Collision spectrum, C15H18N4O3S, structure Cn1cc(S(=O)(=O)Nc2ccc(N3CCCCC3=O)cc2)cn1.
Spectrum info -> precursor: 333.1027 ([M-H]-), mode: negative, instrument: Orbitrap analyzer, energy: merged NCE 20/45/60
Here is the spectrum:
Major | 333.1023 [C15H17N4O3S-]
Moderate | 63.9618 [O2S-]; 81.0452 [C4H5N2-]; 188.0946 [C11H12N2O-]
Minor | 143.9990 [C4H4N2O2S-]; 145.0070 [C4H5N2O2S-]; 189.1022 [C11H13N2O-]
